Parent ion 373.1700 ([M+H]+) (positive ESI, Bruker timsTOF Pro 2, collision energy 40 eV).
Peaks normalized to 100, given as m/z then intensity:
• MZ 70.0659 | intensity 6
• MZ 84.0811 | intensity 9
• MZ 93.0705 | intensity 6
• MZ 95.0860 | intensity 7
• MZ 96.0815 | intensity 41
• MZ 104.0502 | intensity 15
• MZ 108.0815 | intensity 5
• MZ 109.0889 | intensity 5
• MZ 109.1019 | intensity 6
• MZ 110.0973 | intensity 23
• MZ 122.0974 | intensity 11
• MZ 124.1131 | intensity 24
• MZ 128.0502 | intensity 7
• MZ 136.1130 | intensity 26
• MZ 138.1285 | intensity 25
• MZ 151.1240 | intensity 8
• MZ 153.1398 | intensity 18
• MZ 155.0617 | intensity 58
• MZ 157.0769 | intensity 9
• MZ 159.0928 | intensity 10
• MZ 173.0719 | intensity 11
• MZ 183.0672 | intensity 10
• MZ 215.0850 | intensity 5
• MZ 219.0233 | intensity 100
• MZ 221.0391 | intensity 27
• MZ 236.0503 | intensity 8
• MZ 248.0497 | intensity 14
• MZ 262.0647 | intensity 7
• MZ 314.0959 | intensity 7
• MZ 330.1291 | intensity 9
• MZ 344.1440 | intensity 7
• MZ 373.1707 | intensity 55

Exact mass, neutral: 372.1620. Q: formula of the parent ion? C19H25N4O2S+. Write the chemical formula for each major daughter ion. 155.0617 C10H7N2+; 138.1285 C9H16N+; 136.1130 C9H14N+; 124.1131 C8H14N+; 96.0815 C6H10N+. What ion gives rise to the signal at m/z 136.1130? C9H14N+. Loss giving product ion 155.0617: C9H18N2O2S. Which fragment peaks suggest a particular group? 84.0811 = tetrahydropyridinium (piperidine type). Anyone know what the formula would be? C19H24N4O2S. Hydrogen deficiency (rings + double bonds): 10. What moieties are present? secondary amine, sulfonamide, benzene ring, piperidine, pyrimidine. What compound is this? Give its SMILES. O=S(=O)(c1cnc(-c2ccccc2)nc1)N1CCCC2CNCCCC21.
